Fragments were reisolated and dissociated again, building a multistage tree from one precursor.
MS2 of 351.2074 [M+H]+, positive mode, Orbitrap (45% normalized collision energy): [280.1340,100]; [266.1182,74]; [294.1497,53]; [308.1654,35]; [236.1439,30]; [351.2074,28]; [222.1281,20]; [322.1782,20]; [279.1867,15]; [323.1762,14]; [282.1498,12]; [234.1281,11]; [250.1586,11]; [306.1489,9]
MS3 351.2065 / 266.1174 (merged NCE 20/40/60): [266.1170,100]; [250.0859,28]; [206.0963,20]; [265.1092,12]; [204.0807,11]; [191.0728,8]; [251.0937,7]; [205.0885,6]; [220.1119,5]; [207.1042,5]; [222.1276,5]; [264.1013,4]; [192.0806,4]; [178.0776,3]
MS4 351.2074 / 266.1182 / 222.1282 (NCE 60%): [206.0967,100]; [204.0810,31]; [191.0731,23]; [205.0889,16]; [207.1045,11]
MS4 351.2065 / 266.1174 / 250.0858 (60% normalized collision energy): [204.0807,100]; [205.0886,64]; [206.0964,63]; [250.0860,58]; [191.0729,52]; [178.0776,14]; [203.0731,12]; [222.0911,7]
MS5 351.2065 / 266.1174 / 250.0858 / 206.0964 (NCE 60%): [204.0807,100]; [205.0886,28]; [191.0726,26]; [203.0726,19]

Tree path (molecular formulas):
C22H27N2O2+, minus C5H11N gives C17H16NO2+, minus CO2 gives C16H16N+
C22H27N2O2+, minus C5H11N gives C17H16NO2+, minus CH4 gives C16H12NO2+, minus CO2 gives C15H12N+
Formula	C22H26N2O2
Name	vinpocetine
Smiles	CCOC(=O)C1=CC2(CC)CCCN3CCc4c(n1c1ccccc41)C32
Reported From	Catharanthus roseus
